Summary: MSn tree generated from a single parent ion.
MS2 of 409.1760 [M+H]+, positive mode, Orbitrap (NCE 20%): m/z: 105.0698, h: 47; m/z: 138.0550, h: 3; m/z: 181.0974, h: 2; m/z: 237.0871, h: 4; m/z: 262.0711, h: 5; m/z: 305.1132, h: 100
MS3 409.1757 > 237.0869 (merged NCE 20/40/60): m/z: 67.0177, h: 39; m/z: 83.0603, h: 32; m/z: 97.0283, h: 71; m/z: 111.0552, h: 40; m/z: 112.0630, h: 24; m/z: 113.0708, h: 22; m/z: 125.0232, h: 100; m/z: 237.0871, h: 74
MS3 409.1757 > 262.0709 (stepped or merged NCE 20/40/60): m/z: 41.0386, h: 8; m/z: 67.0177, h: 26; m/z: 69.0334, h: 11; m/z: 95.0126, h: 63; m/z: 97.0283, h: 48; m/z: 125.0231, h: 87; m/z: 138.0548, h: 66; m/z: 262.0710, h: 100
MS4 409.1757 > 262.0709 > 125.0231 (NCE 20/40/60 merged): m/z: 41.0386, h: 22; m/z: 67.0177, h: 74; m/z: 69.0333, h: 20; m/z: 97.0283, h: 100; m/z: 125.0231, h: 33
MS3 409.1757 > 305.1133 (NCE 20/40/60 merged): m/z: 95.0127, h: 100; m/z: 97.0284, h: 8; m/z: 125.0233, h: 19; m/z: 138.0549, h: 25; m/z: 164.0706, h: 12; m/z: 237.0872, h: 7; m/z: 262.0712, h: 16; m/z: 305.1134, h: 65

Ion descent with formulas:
C23H25N2O5+ -(C12H12O)-> C11H13N2O4+
C23H25N2O5+ -(C8H8)-> C15H17N2O5+
Predicted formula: C23H24N2O5
Propose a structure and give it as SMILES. O(c1coc(CN2CCN(C(=O)c3ccco3)CC2)cc1=O)C(C)c1ccccc1
